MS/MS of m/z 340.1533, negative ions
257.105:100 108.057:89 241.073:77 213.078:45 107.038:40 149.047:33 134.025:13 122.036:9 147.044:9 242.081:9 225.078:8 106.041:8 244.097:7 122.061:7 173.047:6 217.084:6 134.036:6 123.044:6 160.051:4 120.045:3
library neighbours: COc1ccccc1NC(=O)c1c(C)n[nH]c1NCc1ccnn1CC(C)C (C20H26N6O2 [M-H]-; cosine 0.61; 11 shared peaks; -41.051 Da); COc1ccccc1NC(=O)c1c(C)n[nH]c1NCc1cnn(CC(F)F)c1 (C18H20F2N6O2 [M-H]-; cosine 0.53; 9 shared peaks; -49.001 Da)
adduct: [M-H]-
neutral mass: 341.1600
formula: C16H19N7O2
smiles: COc1ccccc1NC(=O)c1c(C)n[nH]c1NCc1cnnn1C
instrument: Bruker timsTOF Pro 2
collision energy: 40 eV
ccs: 179.4
